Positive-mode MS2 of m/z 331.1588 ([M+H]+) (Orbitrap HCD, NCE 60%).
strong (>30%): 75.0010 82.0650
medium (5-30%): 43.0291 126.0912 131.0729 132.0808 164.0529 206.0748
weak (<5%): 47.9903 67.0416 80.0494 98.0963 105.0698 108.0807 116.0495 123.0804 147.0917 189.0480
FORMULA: C17H22N4OS
SMILES: Cc1cc(C)cc(-c2nnc(NC(=O)CCC3CCNC3)s2)c1
